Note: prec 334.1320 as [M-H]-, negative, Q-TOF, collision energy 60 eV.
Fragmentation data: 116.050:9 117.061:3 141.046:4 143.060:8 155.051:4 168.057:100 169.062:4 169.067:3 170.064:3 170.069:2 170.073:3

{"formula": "C18H17N5O2", "smiles": "O=C(c1cnc(C2CC2)o1)N1CCc2nc[nH]c2C1c1cccnc1"}
